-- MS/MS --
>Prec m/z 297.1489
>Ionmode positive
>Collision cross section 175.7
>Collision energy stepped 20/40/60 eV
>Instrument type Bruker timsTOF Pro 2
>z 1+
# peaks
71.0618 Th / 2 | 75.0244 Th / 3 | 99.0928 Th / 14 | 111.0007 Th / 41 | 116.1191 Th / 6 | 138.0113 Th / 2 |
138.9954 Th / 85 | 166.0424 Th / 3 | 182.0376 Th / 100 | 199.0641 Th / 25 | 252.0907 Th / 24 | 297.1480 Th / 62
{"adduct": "[M+H]+", "formula": "C14H21ClN4O", "fragments": "252.0907 C12H15ClN3O+, 182.0376 C9H9ClNO+, 166.0424 C9H9ClN+, 138.9954 C7H4ClO+, 116.1191 C5H14N3+, 111.0007 C6H4Cl+, 99.0928 C5H11N2+", "smiles": "CCNC(=NCCNC(=O)c1ccc(Cl)cc1)NCC"}
